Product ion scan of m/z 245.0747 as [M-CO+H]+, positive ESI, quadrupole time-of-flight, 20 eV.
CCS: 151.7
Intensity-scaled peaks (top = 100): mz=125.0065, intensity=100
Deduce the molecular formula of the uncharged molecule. C14H12N2O2S
Deduced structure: Cc1ccc(C(=O)N2CC(=O)Nc3ccccc32)s1
